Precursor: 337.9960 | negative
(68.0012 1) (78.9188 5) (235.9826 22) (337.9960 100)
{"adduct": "[M-H]-", "formula": "C13H14BrN3OS", "fragments": "235.9826 C9H7BrN3-; 78.9188 Br-", "smiles": "CCC1SC(NN=C(C)c2ccc(Br)cc2)=NC1=O", "instrument": "Orbitrap ID-X, MSn scans merged into one pseudo-MS2", "collision_energy": "stepped or merged NCE 20/40/45/60"}
